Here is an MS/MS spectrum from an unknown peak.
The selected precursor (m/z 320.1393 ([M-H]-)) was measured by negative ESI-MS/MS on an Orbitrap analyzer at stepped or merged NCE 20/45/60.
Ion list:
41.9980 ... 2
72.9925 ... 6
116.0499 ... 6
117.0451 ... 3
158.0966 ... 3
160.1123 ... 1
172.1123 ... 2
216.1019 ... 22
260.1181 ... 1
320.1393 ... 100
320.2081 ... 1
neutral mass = 321.1477
fragments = 158.0966 C11H12N-
formula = C19H19N3O2
rdbe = 12
groups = amide, benzene ring, pyridine
smiles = CC(C)(C)c1ccc(C(=O)Nc2cc(-c3ccccn3)no2)cc1
name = 4-TERT-BUTYL-N-[3-(PYRIDIN-2-YL)-1,2-OXAZOL-5-YL]BENZAMIDE
